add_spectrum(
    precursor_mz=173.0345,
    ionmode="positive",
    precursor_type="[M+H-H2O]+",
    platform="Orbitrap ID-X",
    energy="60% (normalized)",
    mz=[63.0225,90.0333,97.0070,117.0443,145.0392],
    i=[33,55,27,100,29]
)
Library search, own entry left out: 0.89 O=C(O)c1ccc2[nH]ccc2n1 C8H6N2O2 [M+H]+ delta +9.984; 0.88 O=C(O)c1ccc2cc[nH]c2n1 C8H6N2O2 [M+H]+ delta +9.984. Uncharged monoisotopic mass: 190.0378. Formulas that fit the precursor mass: C9H6N2O3 (-0.3 ppm), C7H8F2N2S (+0.9 ppm), C6H10ClF3O (+3.0 ppm), C5H10F3O2P (+3.9 ppm). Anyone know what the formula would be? C9H6N2O3. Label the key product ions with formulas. 145.0392 C8H5N2O+, 117.0443 C7H5N2+. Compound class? Organoheterocyclic compounds > Diazanaphthalenes. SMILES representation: O=C(O)c1c[nH]c2ccncc2c1=O. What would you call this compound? 4-HYDROXY-1,6-NAPHTHYRIDINE-3-CARBOXYLIC ACID.
